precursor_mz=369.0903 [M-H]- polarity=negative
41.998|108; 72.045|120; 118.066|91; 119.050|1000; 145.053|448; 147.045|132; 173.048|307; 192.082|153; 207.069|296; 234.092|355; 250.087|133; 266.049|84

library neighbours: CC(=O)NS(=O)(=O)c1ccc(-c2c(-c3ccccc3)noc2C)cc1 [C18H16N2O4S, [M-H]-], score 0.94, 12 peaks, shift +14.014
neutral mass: 370.0987
formula: C19H18N2O4S
fragments: 234.092 C16H12NO-, 192.082 C14H10N-, 145.053 C9H7NO-
diagnostic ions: 41.998 = cyanate
class: Benzene and substituted derivatives / Benzenesulfonamides
smiles: CCC(=O)NS(=O)(=O)c1ccc(-c2c(-c3ccccc3)noc2C)cc1
name: Parecoxib
instrument: Orbitrap ID-X
collision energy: 45% (normalized)
